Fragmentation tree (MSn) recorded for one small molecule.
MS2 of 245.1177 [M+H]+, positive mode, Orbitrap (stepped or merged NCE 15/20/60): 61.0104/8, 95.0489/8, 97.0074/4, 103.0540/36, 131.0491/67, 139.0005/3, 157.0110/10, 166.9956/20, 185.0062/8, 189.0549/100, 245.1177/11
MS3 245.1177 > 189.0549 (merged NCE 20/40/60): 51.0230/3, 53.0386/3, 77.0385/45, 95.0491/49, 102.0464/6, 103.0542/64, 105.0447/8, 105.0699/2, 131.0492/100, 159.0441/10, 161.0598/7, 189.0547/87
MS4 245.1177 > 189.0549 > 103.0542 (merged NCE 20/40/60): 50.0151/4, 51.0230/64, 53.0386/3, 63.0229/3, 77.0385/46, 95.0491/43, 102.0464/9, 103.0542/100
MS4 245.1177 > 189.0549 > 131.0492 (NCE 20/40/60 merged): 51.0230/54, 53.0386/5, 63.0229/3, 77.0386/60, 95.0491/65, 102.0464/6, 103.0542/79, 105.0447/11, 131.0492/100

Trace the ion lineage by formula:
C15H17O3+ -(C4H8)-> C11H9O3+ -(C3H2O3)-> C8H7+
C15H17O3+ -(C4H8)-> C11H9O3+ -(C2H2O2)-> C9H7O+
Top-ranked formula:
C15H16O3
Molecule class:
Phenylpropanoids and polyketides > Coumarins and derivatives
Predicted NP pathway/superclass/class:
Shikimates and Phenylpropanoids > Coumarins
Assigned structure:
O(C)c1ccc2ccc(=O)oc2c1CC=C(C)C
Which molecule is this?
Osthole
Which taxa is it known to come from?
Cnidium monnieri, Angelica pubescens, Murraya paniculata and 43 more
